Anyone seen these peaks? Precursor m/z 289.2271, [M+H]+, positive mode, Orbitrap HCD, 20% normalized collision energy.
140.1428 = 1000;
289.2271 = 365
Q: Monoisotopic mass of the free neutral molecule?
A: 288.2202
Q: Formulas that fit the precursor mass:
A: C18H28N2O (-1.2 ppm), C11H25FN8 (+4.2 ppm)
Q: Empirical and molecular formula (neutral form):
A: C18H28N2O
Q: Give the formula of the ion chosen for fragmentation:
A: C18H29N2O+
Q: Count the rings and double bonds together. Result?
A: 6
Q: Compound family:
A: Amino acids, peptides, and analogues
Q: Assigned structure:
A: c1(C)cccc(C)c1NC(=O)C1CCCCN1CCCC
Q: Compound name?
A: Levobupivacaine
